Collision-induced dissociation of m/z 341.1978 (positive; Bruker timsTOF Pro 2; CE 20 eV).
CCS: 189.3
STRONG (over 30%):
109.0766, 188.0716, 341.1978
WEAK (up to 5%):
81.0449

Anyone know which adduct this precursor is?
[M+H]+
Composition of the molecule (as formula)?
C19H24N4O2
Determine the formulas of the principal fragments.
188.0716 C11H10NO2+, 109.0766 C6H9N2+
Equivalents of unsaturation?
10
Connectivity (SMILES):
c1c(C(=O)N(CC)Cc2cnn(CC)c2)ccc2c1C(C)(C)C(=O)N2
Known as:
N-ethyl-N-[(1-ethyl-1H-pyrazol-4-yl)methyl]-3,3-dimethyl-2-oxo-2,3-dihydro-1H-indole-5-carboxamide
